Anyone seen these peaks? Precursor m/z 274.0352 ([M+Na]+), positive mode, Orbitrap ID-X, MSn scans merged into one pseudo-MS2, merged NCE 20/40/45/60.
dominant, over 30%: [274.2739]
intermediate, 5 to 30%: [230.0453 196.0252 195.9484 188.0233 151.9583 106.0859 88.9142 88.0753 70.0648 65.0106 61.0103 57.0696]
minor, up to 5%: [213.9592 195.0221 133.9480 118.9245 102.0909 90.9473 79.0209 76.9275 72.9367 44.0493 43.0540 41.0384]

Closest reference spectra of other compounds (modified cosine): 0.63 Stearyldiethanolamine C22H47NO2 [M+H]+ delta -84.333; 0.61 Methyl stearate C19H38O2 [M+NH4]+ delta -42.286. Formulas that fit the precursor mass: C11H10ClN3O2 (-0.7 ppm), C8H13NO6S (-1.5 ppm), C8H14Cl2F3N (+1.8 ppm), C9H6FN5O3 (+2.0 ppm), C7H8F3N5S (+2.9 ppm); 11 CHNOPSFCl formulas within 5 ppm. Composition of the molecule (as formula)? C11H10ClN3O2. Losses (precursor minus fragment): CO2 (carbon dioxide) to 230.0453. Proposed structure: CCc1nc(C(=O)O)nn1-c1ccccc1Cl.
